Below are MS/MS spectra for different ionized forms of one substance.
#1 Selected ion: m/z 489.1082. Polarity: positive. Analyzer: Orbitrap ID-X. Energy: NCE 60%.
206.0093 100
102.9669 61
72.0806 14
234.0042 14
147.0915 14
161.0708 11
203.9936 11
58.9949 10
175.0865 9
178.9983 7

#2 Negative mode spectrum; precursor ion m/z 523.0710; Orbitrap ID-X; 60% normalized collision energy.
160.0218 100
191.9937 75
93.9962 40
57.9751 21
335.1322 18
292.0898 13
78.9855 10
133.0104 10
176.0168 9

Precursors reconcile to 488.1009 from 489.1082 as [M+H]+; 488.1016 from 523.0710 as [M+Cl]-.
FORMULA	C22H24N4O3S3
FRAGMENTS	from the [M+Cl]- precursor, 93.9962 CH4NO2S-; 78.9855 CH3O2S-; 57.9751 CNS-
SMILES	CS(=O)(=O)N1CCN(c2ccccc2NC(=O)CSc2nc(-c3ccccc3)cs2)CC1
